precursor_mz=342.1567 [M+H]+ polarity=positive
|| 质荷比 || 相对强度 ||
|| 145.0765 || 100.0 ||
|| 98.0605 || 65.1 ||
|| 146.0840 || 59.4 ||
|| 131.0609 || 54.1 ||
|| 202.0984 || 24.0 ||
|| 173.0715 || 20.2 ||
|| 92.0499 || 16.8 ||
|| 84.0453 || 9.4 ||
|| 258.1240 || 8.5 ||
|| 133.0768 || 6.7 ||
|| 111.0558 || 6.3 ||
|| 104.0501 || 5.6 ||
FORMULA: C17H19N5O3
FRAGMENTS: 146.0840 C9H10N2+; 145.0765 C9H9N2+; 98.0605 C5H8NO+
RDBE: 11
GROUPS: amide, benzene ring, morpholine, imidazole
NAME: 1-[2-(5-methyl-1,3,4-oxadiazol-2-yl)morpholin-4-yl]-2-(2-methyl-1H-1,3-benzodiazol-1-yl)ethan-1-one
SMILES: Cc1nnc(C2CN(C(=O)Cn3c(C)nc4ccccc43)CCO2)o1
INSTRUMENT: Bruker timsTOF Pro 2
COLLISION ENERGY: 60 eV
CCS: 177.2
